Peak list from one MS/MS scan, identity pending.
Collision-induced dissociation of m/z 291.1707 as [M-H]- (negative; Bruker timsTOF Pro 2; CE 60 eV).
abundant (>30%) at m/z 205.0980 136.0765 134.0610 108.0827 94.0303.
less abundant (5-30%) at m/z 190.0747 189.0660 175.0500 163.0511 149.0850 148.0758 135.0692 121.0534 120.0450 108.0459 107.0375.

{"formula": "C16H24N2O3", "smiles": "CC(C)c1cc(C(=O)N(C)CC2CCCOC2)cc(O)n1", "name": "2-hydroxy-N-methyl-N-[(oxan-3-yl)methyl]-6-(propan-2-yl)pyridine-4-carboxamide"}
